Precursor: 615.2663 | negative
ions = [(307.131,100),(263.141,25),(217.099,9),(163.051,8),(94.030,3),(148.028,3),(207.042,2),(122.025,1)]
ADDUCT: [2M-H]-
NEUTRAL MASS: 308.1372
FORMULA: C15H20N2O5
GROUPS: carboxylic acid, amide, pyridine
SMILES: O(CC)C1CC(NC(=O)c2cc[nH]c(=O)c2)(C(=O)O)C1(C)C
INSTRUMENT: Bruker timsTOF Pro 2
COLLISION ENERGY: stepped 20/40/60 eV
CCS: 245.8
